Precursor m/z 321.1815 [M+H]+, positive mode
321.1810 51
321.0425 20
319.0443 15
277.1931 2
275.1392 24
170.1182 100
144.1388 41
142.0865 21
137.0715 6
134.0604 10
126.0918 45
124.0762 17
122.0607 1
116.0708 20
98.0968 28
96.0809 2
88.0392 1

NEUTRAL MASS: 320.1736
FORMULA: C17H24N2O4
FRAGMENTS: 275.1392 C15H19N2O3+, 170.1182 C9H16NO2+, 144.1388 C8H18NO+, 142.0865 C7H12NO2+, 134.0604 C8H8NO+, 126.0918 C7H12NO+, 124.0762 C7H10NO+, 98.0968 C6H12N+
RDBE: 7
SMILES: CCOCC1CCCN(C(=O)NCc2ccc(C(=O)O)cc2)C1
INSTRUMENT: Bruker timsTOF Pro 2
COLLISION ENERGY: 20 eV
CCS: 177.1
